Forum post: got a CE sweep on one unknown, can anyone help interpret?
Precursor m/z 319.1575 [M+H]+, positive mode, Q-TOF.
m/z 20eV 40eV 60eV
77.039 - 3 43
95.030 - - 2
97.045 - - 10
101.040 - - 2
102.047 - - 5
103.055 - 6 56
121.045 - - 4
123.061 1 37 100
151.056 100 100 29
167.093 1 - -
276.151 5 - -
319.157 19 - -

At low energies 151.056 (C9H8FO+) dominates the spectrum; 123.061 (C8H8F+) does so at high energies.
Fragments	151.056 C9H8FO+; 123.061 C8H8F+
Formula	C16H19FN4O2
Smiles	n1nc(N)oc1C1CCN(C(=O)c2cc(C)c(F)c(C)c2)CC1
